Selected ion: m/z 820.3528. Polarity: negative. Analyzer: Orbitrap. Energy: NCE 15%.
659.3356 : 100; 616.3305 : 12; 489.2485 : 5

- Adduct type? [M+HCOO]-
- Which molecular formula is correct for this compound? C40H53N7O5S2
- Ring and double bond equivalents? 18
- SMILES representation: CC(C)c1nc(CN(C)C(=O)NC(CCN2CCOCC2)C(=O)NC(CCC(Cc2ccccc2)NC(=O)OCc2cncs2)Cc2ccccc2)cs1
- Name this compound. Cobicistat
